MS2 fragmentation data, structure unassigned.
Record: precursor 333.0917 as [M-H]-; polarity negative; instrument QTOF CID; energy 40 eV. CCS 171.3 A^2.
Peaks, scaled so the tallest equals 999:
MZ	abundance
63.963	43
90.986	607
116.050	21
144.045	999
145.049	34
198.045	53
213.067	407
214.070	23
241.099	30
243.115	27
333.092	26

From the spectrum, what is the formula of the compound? C16H18N2O4S
Molecular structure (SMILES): CC1CCS(=O)(=O)CCN1C(=O)c1cccc2ccc(O)nc12
